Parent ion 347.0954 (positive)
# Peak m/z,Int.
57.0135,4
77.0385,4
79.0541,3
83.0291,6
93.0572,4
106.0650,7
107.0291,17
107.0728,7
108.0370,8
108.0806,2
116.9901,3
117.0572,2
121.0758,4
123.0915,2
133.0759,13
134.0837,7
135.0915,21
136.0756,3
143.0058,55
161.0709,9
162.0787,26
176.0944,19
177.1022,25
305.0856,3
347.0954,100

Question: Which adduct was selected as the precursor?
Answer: [M+H]+
Question: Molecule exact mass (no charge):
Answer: 346.0884
Question: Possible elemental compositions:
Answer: C13H21F3O3S2 (-0.9 ppm), C18H16ClFN2O2 (-0.9 ppm), C18H18O5S (+1.8 ppm); 51 CHNOPSFCl formulas within 5 ppm
Question: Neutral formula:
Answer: C18H16ClFN2O2
Question: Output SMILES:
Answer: CN1C(=O)CCc2cc(NC(=O)Cc3c(F)cccc3Cl)ccc21
Question: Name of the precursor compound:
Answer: 2-(2-CHLORO-6-FLUOROPHENYL)-N-(1-METHYL-2-OXO-1,2,3,4-TETRAHYDROQUINOLIN-6-YL)ACETAMIDE
Question: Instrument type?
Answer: Orbitrap ID-X, MSn scans merged into one pseudo-MS2
Question: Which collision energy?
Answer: merged NCE 20/40/60
